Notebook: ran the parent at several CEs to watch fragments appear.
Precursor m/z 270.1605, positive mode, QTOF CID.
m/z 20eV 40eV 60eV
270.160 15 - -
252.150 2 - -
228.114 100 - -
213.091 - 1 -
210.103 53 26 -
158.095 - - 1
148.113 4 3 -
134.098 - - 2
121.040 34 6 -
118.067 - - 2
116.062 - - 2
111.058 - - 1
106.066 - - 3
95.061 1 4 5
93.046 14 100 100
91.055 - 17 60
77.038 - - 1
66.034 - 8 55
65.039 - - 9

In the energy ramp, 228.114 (C13H14N3O+) starts as the base peak and 93.046 (C5H5N2+) ends as it.
ADDUCT	[M+H]+
FORMULA	C16H19N3O
SMILES	Cc1cnc(C(=O)N(c2ccccc2C)C(C)C)cn1
